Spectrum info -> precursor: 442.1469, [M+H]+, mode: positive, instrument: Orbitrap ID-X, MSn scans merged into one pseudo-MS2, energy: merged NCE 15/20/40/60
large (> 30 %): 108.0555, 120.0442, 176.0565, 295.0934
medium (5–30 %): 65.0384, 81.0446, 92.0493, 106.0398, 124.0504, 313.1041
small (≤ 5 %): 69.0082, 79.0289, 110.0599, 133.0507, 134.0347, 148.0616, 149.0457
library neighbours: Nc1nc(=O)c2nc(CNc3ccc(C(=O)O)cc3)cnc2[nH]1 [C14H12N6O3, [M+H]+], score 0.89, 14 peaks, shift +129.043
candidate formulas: C19H19N7O6 (-0.1 ppm), C17H24ClF4N5S (+4.3 ppm), C13H24ClN7O8 (+4.8 ppm); 113 CHNOPSFCl formulas within 5 ppm
formula: C19H19N7O6
precursor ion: C19H20N7O6+
name: 2-((4-((2-Amino-4-Oxo-1H-Pteridin-6-Yl)Methylamino)Benzoyl)Amino)Pentanedioic Acid
smiles: Nc1nc(=O)c2nc(CNc3ccc(C(=O)NC(CCC(=O)O)C(=O)O)cc3)cnc2[nH]1
reported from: Arabidopsis thaliana, Angelica sinensis, among others
